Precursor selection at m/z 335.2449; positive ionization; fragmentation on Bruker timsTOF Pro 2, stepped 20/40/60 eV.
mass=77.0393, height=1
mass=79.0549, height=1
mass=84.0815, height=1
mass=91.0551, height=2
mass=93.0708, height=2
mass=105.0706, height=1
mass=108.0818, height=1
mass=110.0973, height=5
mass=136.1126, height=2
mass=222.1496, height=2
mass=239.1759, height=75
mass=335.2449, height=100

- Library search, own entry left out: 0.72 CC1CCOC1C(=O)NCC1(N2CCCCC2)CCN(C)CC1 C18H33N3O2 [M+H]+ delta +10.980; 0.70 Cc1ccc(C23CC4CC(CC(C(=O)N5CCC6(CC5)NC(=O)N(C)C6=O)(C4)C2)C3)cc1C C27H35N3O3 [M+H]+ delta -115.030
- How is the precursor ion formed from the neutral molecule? [M+H]+
- Formula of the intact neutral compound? C18H30N4O2
- Equivalents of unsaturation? 6
- Predicted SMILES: Cc1cc(C)n(CCN2CCC(CC3OCCC3C(N)=O)CC2)n1
